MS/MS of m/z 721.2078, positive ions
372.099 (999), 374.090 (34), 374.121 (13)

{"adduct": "[2M+Na]+", "formula": "C16H19N3O4S", "instrument": "Bruker timsTOF Pro 2", "collision_energy": "20 eV", "ccs": "272.4"}
